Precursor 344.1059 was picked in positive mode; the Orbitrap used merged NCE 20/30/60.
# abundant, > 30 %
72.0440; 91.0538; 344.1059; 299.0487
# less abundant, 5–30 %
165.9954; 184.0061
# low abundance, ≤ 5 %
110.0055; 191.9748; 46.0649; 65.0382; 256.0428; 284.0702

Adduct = [M+H]+
Neutral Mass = 343.0991
Precursor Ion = C17H18N3O3S+
Fragments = 299.0487 C15H11N2O3S+, 165.9954 C7H4NO2S+, 91.0538 C7H7+, 72.0440 C3H6NO+
Neutral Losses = C2H7N (dimethylamine or ethylamine) to 299.0487
Diagnostic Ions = 91.0538 = benzyl/tropylium
Formula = C17H17N3O3S
Rdbe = 11
Groups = amide; benzene ring; thiophene; pyrimidine
Smiles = Cc1c(C(=O)N(C)C)sc2[nH]c(=O)n(Cc3ccccc3)c(=O)c12
